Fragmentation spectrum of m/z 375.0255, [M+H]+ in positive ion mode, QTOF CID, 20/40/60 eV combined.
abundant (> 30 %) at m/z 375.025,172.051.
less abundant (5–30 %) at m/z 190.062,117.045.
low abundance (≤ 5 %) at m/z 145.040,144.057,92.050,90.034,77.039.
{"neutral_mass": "374.0179", "diagnostic_ions": "77.039 = phenyl", "formula": "C16H12BrFN4O", "rdbe": "12", "smiles": "CN(C(=O)c1ncn(-c2ccccc2)n1)c1ccc(Br)cc1F"}
